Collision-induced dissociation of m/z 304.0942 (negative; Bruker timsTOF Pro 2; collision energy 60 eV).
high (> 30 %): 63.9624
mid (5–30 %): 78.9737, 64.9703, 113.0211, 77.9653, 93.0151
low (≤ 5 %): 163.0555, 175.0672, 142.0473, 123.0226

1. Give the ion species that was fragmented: [M-H]-
2. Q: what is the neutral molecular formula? C12H17F2N3O2S
3. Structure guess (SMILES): CN(C)S(=O)(=O)NC1CCN(c2ccc(F)cc2F)C1
4. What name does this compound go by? {[1-(2,4-difluorophenyl)pyrrolidin-3-yl]sulfamoyl}dimethylamine
